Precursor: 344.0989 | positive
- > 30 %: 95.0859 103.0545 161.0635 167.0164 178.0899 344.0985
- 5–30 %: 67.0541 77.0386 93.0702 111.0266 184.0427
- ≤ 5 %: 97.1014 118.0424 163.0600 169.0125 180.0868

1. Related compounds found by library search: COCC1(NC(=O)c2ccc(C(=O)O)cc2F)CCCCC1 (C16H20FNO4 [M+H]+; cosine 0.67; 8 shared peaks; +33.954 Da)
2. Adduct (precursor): [M+H]+
3. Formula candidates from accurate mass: C15H21NO4S2 (+1.2 ppm), C16H20ClFNO2P (+3.5 ppm), C16H14FN5OS (+3.8 ppm), C7H17F4N5O4S (-6.2 ppm); 80 CHNOPSFCl formulas within 10 ppm
4. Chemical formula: C15H21NO4S2
5. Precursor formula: C15H22NO4S2+
6. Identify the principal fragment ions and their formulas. 161.0635 C7H13O2S+, 103.0545 C8H7+, 95.0859 C7H11+
7. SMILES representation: CC(NC1CS(=O)(=O)c2ccccc21)C1CCS(=O)(=O)CC1
8. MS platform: Bruker timsTOF Pro 2
9. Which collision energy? 20/40/60 eV combined
10. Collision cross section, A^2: 173.2
